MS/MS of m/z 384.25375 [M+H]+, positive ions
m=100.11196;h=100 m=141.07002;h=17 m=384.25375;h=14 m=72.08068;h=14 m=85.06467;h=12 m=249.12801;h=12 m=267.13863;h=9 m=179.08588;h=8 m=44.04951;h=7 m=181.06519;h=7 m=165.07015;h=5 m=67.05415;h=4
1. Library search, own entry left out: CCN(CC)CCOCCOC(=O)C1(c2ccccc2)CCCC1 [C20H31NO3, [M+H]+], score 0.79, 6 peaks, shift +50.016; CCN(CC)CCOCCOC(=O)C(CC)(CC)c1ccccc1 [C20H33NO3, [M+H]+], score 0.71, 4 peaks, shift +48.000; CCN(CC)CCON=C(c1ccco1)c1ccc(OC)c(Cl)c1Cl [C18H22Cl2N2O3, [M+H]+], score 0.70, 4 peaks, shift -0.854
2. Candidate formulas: C17H39ClN3O2P (-1.0 ppm), C24H33NO3 (+1.1 ppm), C19H34ClN5O (+3.4 ppm); 17 CHNOPSFCl formulas within 5 ppm
3. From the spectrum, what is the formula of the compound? C24H33NO3
4. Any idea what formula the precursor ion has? C24H34NO3+
5. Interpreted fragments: 141.07002 C11H9+, 100.11196 C6H14N+, 72.08068 C4H10N+
6. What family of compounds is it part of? Benzenoids / Naphthalenes
7. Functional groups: ester; tertiary amine; benzene ring
8. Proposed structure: CCN(CC)CCOC(=O)C(Cc1cccc2ccccc12)CC1CCCO1
9. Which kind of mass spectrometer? Orbitrap ID-X
10. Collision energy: stepped or merged NCE 20/30/60
